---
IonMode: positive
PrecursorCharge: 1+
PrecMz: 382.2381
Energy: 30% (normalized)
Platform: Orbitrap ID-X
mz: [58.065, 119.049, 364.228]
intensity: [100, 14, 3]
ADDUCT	[M+H]+
NEUTRAL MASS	381.2304
FORMULA	C24H31NO3
RDBE	10
SMILES	c1cc(C(=O)Oc2ccc(C(CN(C)C)C3(O)CCCCC3)cc2)ccc1C
NAME	Ansofaxine
